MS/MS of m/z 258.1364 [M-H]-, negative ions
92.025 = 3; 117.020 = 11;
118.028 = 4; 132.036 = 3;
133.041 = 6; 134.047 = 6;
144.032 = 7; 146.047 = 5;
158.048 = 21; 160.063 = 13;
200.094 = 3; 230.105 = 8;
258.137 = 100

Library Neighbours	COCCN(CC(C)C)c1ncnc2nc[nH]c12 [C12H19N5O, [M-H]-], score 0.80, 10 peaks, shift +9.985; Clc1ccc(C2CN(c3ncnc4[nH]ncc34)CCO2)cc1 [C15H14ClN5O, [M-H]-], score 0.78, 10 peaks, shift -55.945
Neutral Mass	259.1433
Formula	C13H17N5O
Fragments	230.105 C11H12N5O-, 160.063 C7H6N5-, 158.048 C7H4N5-, 144.032 C6H2N5-, 117.020 C5HN4-
Neutral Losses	C2H4 (ethylene) to 230.105
Diagnostic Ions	134.047 = deprotonated adenine
Groups	imidazole, pyrimidine
Smiles	c1nc(N2CCOCC3(CCC3)C2)c2[nH]cnc2n1
Instrument	Bruker timsTOF Pro 2
Collision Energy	stepped 20/40/60 eV
Ccs	160.0
